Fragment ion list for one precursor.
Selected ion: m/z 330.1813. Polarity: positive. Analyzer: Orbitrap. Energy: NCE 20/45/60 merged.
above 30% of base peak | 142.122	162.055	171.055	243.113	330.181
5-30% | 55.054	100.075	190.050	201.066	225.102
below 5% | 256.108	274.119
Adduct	[M+H]+
Formula	C18H23N3O3
Groups	amide; tertiary amine; benzene ring; pyridine; morpholine
Smiles	O=C(NCCCCN1CCOCC1)c1cc(=O)c2ccccc2[nH]1
